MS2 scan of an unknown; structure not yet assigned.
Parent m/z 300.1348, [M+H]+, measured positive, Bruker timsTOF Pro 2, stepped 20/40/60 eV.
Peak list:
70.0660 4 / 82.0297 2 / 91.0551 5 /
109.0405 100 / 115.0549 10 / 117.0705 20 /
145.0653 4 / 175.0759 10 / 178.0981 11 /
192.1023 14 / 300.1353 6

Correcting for [M+H]+, the parent compound comes out at 300.1348 - 1.0073 = 299.1275 Da.
Entry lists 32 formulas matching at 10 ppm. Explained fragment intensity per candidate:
C9H17N9OS -0.5 ppm, 100%
C16H17N3O3 +1.8 ppm, 100%
C13H18FN3O4 -2.0 ppm, 100%
Candidate C16H17N3O3 preferred (+1.8 ppm, RDBE 10); candidates such as C9H17N9OS achieve the same coverage only with more heteroatom kinds.
Peak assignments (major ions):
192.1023 C11H14NO2+, loss of C5H4N2O
178.0981 C9H12N3O+, loss of C7H6O2
175.0759 C11H11O2+, loss of C5H7N3O
145.0653 C10H9O+, loss of C6H9N3O2
117.0705 C9H9+, loss of C7H9N3O3
115.0549 C9H7+, loss of C7H11N3O3
109.0405 C5H5N2O+, loss of C11H13NO2
91.0551 C7H7+, loss of C9H11N3O3; benzyl/tropylium
70.0660 C4H8N+, loss of C12H10N2O3; pyrrolinium (proline/pyrrolidine immonium)
Here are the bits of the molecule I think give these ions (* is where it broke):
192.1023 *N1CCCC1c1ccc2c(c1)OCO2
178.0981 *C1CCCN1C(=O)c1cn[nH]c1C
175.0759 *CCCC(*)c1ccc2c(c1)OCO2
109.0405 *C(=O)c1cn[nH]c1C
These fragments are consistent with 4-[2-(1,3-dioxaindan-5-yl)pyrrolidine-1-carbonyl]-5-methyl-1H-pyrazole, C16H17N3O3 (Cc1[nH]ncc1C(=O)N1CCCC1c1ccc2c(c1)OCO2).
